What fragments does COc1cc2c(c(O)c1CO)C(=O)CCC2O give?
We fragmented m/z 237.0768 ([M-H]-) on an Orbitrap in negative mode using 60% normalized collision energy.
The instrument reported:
207.0655;0.62 203.0344;0.50 175.0403;0.44 163.0400;0.47 146.0376;0.55 145.0294;0.50 137.0242;0.60 136.0164;0.45 108.0216;1.00
